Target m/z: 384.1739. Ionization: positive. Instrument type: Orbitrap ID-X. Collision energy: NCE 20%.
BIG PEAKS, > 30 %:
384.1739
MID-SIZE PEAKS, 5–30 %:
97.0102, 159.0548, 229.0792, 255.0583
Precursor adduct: [M+H]+
Neutral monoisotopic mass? 383.1667
Which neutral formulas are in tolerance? C21H25N3O2S (-0.3 ppm), C13H29N5O4S2 (+1.4 ppm), C14H25N9S2 (-2.1 ppm), C13H24ClF2N7O2 (+4.7 ppm); 40 CHNOPSFCl formulas within 5 ppm
Molecular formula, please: C21H25N3O2S
Write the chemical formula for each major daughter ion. 255.0583 C14H11N2OS+; 229.0792 C13H13N2S+; 97.0102 C5H5S+
Any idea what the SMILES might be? Cc1nc2cc(C(=O)NC(C)C3CCCCO3)ccc2n1Cc1ccsc1
